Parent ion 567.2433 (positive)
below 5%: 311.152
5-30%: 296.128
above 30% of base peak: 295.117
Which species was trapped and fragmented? [2M+Na]+
Neutral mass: 272.1273
Which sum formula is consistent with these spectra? C14H16N4O2
Fragmentation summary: 295.117 C14H16N4NaO2+
Annotated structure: O=C(NCC1CCOC1)c1cn(-c2ccccc2)nn1
Which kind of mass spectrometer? Bruker timsTOF Pro 2
Energy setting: 20/40/60 eV combined
Collision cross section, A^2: 237.7
